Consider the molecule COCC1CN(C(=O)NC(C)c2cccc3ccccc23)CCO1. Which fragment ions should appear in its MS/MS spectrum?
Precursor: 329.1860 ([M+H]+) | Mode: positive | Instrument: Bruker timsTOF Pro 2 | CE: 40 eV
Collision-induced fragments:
> 155.086;100 C12H11+
> 132.102;12 C6H14NO2+
> 153.070;8 C12H9+
> 100.076;8 C5H10NO+
> 154.077;5 C12H10+
> 102.055;4 C4H8NO2+
> 74.060;4 C3H8NO+
Collision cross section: 173.4
